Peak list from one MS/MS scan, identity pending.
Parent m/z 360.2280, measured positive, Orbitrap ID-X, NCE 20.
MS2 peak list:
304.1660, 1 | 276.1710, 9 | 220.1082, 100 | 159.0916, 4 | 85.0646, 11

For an [M+H]+ ion, the uncharged species has mass 360.2280 - 1.0073 = 359.2207 Da.
15 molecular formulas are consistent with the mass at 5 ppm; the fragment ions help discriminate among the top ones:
C20H29N3O3 -0.5 ppm, 100%
C10H27F2N9O3 +0.6 ppm, 96%
C11H31FN7O3P -0.8 ppm, 96%
C15H30ClN7O +1.9 ppm, 96%
C13H29N9OS -2.4 ppm, 96%
Fragments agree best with C20H29N3O3, which has 8 rings plus double bonds and a -0.5 ppm error.
Subformula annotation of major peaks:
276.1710 C15H22N3O2+, loss of C5H8O
220.1082 C11H14N3O2+, loss of C9H16O
159.0916 C10H11N2+, loss of C10H19NO3
85.0646 C5H9O+, loss of C15H21N3O2
Substructures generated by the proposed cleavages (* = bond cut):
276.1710 *n1ncc2c(CC(C)NC(=O)OC(C)(C)C)cccc21
220.1082 *OC(=O)NC(C)Cc1cccc2c1cnn2*
159.0916 *C(C)Cc1cccc2c1cnn2*
85.0646 *C1CCCCO1
Identified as CC(Cc1cccc2c1cnn2C1CCCCO1)NC(=O)OC(C)(C)C (molecular formula C20H29N3O3).
